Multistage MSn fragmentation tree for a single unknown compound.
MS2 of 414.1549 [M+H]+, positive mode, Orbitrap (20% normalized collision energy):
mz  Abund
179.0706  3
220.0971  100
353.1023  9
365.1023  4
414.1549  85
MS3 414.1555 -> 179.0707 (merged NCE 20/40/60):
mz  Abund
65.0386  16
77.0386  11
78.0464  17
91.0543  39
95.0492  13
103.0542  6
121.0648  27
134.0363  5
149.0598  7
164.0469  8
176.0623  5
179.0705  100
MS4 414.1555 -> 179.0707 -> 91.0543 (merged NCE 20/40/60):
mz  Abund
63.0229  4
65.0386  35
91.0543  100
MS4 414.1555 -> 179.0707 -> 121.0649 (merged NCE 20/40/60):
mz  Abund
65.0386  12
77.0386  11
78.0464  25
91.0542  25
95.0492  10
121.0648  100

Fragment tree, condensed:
C22H24NO7+ -(C12H13NO4)-> C10H11O3+ -(C3H4O3)-> C7H7+
C22H24NO7+ -(C12H13NO4)-> C10H11O3+ -(C2H2O2)-> C8H9O+
1. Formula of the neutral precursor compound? C22H23NO7
2. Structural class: Alkaloids and derivatives / Phthalide isoquinolines
3. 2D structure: c1cc2c(c(OC)c1OC)C(=O)OC2C1c2c(cc3c(c2OC)OCO3)CCN1C
4. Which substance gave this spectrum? Gnoscopine
5. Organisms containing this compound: Papaver somniferum, Papaver rhoeas and others
